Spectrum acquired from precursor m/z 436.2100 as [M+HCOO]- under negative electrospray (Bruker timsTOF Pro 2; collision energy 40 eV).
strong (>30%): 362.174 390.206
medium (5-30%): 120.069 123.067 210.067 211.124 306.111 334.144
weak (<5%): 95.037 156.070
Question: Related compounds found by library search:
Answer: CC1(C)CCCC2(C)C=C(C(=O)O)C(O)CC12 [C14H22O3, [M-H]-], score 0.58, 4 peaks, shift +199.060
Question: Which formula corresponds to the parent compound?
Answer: C21H25N7O
Question: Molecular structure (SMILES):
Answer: CC1(C)CN(C(=O)c2nc3n(n2)CCCN3)C1c1nccn1Cc1ccccc1
